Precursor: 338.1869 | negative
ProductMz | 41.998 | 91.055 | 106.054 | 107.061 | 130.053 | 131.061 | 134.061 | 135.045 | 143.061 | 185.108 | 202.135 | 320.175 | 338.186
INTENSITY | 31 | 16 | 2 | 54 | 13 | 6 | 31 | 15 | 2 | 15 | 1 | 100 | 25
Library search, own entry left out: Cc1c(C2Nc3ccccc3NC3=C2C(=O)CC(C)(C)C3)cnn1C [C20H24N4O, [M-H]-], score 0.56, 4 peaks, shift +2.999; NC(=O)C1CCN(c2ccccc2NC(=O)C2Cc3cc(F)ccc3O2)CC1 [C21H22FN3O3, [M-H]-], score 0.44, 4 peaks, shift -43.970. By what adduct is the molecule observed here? [M-H]-. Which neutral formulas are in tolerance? C20H25N3O2 (-1.5 ppm), C12H27ClFN7O (-2.3 ppm), C14H30ClN3O4 (+5.0 ppm); 15 CHNOPSFCl formulas within 5 ppm. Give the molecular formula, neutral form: C20H25N3O2. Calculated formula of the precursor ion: C20H24N3O2-. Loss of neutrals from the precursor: H2O (water) to 320.175. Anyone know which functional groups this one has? amide, aniline nitrogen, benzene ring. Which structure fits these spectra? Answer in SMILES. Cc1ccc(C(=O)NCCCCCC(=O)Nc2ccccc2N)cc1. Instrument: Orbitrap ID-X, MSn scans merged into one pseudo-MS2. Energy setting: NCE 20/30/40/60 merged.
